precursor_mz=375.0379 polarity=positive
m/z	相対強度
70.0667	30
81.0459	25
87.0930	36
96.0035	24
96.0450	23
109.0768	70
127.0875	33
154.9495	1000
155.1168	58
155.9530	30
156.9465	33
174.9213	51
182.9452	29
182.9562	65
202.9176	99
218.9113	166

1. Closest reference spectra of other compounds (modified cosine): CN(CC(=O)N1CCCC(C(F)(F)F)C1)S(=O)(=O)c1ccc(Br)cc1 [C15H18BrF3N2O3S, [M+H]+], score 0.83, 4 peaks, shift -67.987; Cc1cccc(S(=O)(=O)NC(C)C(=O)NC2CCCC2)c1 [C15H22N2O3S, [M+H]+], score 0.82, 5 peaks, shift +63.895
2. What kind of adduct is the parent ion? [M+H]+
3. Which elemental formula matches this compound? C14H19BrN2O3S
4. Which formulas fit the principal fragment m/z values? 218.9113 C6H4BrO2S+; 202.9176 C6H4BrOS+; 154.9495 C6H4Br+
5. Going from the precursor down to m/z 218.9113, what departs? C8H16N2O
6. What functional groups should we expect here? amide, sulfone, primary amine, benzene ring, pyrrolidine, aryl bromide
7. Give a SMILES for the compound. NC1CCN(C(=O)CCCS(=O)(=O)c2ccc(Br)cc2)C1
8. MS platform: Bruker timsTOF Pro 2
9. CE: 60 eV
10. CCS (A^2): 179.2
